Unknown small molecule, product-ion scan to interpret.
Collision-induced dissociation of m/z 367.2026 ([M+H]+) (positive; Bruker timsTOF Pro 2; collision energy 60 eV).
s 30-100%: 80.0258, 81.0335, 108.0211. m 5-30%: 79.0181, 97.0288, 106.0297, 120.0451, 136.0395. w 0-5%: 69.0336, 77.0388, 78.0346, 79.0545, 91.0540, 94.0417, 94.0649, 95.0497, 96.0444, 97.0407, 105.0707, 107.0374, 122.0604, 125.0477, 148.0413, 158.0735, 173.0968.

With [M+H]+ as the ion type, we get M = 367.2026 - 1.0073 = 366.1953.
For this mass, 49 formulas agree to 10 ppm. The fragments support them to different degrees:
C19H27FN2O4 -0.4 ppm, 100%
C22H26N2O3 +2.7 ppm, 100%
C17H27ClN6O +5.0 ppm, 100%
Result: C22H26N2O3 (+2.7 ppm, RDBE 11). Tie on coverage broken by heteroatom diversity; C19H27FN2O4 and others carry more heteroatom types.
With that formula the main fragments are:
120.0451 C7H6NO+, loss of C15H21NO2
108.0211 C6H4O2+, loss of C16H23N2O
106.0297 C6H4NO+, loss of C16H23NO2
97.0288 C5H5O2+, loss of C17H22N2O
81.0335 C5H5O+, loss of C17H22N2O2
80.0258 C5H4O+, loss of C17H23N2O2
79.0181 C5H3O+, loss of C17H24N2O2
Observed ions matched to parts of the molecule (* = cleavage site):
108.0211 *Cc1ccc(C(*)=O)o1
97.0288 *OCc1ccc(*)o1
81.0335 *Cc1ccc(*)o1
80.0258 *Cc1ccc(*)o1
The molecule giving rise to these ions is Cc1ccc(OCc2ccc(C(=O)N(CCC#N)CC3CCC3)o2)c(C)c1 (C22H26N2O3).
